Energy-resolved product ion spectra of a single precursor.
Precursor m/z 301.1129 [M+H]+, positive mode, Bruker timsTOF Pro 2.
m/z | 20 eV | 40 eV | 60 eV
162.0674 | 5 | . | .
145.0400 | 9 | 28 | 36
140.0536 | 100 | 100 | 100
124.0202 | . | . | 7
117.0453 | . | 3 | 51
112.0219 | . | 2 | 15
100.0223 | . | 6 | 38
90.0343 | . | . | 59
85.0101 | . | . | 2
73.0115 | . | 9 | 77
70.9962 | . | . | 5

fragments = 145.0400 C8H5N2O+, 140.0536 C7H10NS+, 117.0453 C7H5N2+, 100.0223 C4H6NS+
formula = C15H16N4OS
smiles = Cc1cnc(C(C)(C)NC(=O)c2cccc3cn[nH]c23)s1
